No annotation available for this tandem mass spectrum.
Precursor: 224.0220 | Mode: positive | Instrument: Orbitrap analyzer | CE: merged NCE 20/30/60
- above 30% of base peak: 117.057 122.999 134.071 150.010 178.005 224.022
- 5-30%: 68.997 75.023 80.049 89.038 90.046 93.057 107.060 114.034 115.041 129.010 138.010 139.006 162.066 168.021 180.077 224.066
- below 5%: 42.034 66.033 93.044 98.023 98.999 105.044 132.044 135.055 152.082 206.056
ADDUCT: [M+H]+
FORMULA: C9H6ClN3O2
SMILES: O=C(O)c1cn(-c2ccc(Cl)cc2)nn1
